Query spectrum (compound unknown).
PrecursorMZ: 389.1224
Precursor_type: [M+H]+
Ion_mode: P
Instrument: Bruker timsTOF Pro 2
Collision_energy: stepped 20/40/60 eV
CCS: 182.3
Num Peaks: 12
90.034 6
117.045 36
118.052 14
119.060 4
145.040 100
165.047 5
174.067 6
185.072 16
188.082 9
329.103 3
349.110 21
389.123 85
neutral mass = 388.1147
precursor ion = C19H16F3N4O2+
fragments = 349.110 C19H14FN4O2+; 145.040 C8H5N2O+; 117.045 C7H5N2+
formula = C19H15F3N4O2
rdbe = 13
groups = amide, lactam, benzene ring, pyridine, piperazine, imidazole, trifluoromethyl
name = 4-{imidazo[1,2-a]pyridine-7-carbonyl}-3-[2-(trifluoromethyl)phenyl]piperazin-2-one
smiles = O=C1NCCN(C(=O)c2ccn3ccnc3c2)C1c1ccccc1C(F)(F)F
